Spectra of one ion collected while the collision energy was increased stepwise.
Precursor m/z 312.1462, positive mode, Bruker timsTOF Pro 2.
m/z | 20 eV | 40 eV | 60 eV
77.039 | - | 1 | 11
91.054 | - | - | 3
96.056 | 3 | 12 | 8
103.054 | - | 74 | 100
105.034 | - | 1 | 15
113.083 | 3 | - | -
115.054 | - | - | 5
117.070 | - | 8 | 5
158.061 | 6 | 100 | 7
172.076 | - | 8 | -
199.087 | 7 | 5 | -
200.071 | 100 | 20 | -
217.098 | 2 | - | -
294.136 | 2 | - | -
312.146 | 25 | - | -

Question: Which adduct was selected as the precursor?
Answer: [M+H]+
Question: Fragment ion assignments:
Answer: 200.071 C12H10NO2+, 158.061 C10H8NO+, 96.056 C4H6N3+, 77.039 C6H5+
Question: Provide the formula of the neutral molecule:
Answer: C16H17N5O2
Question: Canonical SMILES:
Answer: CC(NC(=O)CCc1ncc(-c2ccccc2)o1)c1nc[nH]n1
Question: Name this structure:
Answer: 3-(5-phenyl-1,3-oxazol-2-yl)-N-[1-(1H-1,2,4-triazol-3-yl)ethyl]propanamide
